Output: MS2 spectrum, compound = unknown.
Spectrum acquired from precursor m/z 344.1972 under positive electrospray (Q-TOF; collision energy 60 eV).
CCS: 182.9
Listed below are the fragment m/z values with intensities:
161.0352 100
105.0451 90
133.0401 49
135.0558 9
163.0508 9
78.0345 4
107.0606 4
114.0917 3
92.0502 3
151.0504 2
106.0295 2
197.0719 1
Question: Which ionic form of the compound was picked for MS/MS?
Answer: [M+H]+
Question: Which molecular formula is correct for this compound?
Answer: C19H25N3O3
Question: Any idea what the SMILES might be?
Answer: CC(C)(C)Cn1c(=O)[nH]c2cccc(C(=O)N3CCC4(COC4)C3)c21
